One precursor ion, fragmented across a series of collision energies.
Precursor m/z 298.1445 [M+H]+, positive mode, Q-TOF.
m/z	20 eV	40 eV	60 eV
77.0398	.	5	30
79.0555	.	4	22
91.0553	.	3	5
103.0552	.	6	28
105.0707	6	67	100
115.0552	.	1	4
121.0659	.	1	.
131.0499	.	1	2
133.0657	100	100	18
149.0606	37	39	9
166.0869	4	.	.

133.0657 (C9H9O+) rules the low-energy spectrum, and 105.0707 (C8H9+) rules the high-energy one.
- What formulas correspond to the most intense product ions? 149.0606 C9H9O2+; 133.0657 C9H9O+; 105.0707 C8H9+; 103.0552 C8H7+; 79.0555 C6H7+; 77.0398 C6H5+
- State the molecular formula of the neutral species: C18H19NO3
- What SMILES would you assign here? c1ccc2c(c1)OCCC2NCc1cccc2c1OCCO2
- Structure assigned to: N-[(2,3-dihydro-1,4-benzodioxin-5-yl)methyl]-3,4-dihydro-2H-1-benzopyran-4-amine
